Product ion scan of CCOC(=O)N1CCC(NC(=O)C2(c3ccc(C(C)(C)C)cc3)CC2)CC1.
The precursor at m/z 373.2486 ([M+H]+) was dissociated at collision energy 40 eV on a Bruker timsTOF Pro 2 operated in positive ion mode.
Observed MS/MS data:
84.081 (14), 91.054 (2), 112.112 (4), 115.054 (4), 117.070 (100), 128.071 (12), 131.086 (20), 173.133 (36), 327.208 (5)
Ion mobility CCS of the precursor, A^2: 202.2
